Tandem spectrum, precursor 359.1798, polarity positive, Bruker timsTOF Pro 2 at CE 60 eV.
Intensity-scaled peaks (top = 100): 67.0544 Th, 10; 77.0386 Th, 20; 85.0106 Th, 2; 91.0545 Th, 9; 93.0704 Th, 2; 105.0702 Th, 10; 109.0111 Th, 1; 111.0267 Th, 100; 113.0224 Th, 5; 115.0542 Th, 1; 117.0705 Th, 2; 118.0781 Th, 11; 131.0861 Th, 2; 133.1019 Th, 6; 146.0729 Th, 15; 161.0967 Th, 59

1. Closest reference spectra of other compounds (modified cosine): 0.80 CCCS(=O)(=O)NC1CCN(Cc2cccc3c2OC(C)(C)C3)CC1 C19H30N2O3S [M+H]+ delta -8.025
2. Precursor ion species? [M+H]+
3. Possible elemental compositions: C10H27N6O6P (-1.2 ppm), C14H25F3N2O5 (+2.7 ppm), C20H26N2O2S (+2.9 ppm), C12H22N8O5 (+3.4 ppm); 67 CHNOPSFCl formulas within 10 ppm
4. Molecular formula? C20H26N2O2S
5. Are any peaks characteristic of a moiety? 77.0386 = phenyl
6. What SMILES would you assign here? CC(NC(=O)CCNC(=O)c1ccc(C(C)(C)C)cc1)c1cccs1
